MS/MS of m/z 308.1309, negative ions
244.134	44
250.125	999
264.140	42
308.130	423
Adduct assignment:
[M-H]-
What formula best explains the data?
C16H20FNO4
Top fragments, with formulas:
264.140 C15H19FNO2-, 250.125 C14H17FNO2-, 244.134 C15H18NO2-
Which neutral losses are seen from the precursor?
CO2 (carbon dioxide) to 264.140
Output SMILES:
C(NC(=O)c1cccc(OCC(=O)O)c1)C1CCCC(F)C1
Which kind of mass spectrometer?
Bruker timsTOF Pro 2
Collision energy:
20 eV
Collision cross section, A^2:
180.7
